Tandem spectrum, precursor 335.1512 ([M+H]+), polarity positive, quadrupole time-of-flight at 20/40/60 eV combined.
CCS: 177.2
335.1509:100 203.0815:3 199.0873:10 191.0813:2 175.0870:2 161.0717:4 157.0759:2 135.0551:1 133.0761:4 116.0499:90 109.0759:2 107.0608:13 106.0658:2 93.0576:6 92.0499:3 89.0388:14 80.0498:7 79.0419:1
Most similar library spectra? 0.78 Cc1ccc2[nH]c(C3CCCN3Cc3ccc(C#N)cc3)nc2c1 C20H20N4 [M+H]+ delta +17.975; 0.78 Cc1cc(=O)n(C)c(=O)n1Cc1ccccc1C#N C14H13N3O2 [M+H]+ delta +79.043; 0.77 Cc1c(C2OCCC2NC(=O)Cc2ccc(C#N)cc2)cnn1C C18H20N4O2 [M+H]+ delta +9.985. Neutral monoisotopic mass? 334.1430. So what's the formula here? C19H18N4O2. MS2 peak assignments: 116.0499 C8H6N+; 107.0608 C6H7N2+; 89.0388 C7H5+. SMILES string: N#Cc1cccc(CN2C(=O)CCC2C(=O)NCc2ccncc2)c1. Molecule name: 1-[(3-cyanophenyl)methyl]-5-oxo-N-[(pyridin-4-yl)methyl]pyrrolidine-2-carboxamide.
